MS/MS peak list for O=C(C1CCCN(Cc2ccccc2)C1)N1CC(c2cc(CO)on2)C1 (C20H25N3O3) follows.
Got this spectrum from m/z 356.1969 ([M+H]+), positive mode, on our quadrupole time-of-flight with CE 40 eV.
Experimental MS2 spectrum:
91.055, 100 C7H7+; 110.061, 9 C6H8NO+; 134.097, 9 C9H12N+; 155.082, 7 C7H11N2O2+; 174.129, 66 C12H16N+; 200.108, 3 C13H14NO+; 202.124, 58 C13H16NO+; 245.129, 2 C14H17N2O2+; 356.198, 11 C20H26N3O3+
CCS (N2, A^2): 190.6
